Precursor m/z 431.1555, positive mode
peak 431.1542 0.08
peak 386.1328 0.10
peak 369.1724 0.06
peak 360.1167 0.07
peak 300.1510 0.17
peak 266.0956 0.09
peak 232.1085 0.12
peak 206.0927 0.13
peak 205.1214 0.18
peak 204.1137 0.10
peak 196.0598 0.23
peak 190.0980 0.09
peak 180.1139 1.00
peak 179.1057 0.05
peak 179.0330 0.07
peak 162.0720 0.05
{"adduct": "[M+H]+", "candidate_formulas": "C20H31Cl2F3S (+1.5 ppm), C21H23FN4O3S (+1.7 ppm), C12H28FN8O2PS2 (-3.7 ppm), C15H23ClF4N6O2 (-5.8 ppm), C25H23N2O3P (+8.4 ppm); 213 CHNOPSFCl formulas within 10 ppm", "formula": "C21H23FN4O3S", "rdbe": "12", "groups": "amide; lactam; thioether; benzene ring; pyridine; morpholine; aryl fluoride", "smiles": "O=C(Nc1ccc(N2CCOCC2)cn1)C1CSC(Cc2ccccc2F)C(=O)N1", "instrument": "Bruker timsTOF Pro 2", "collision_energy": "40 eV", "ccs": "209.6"}
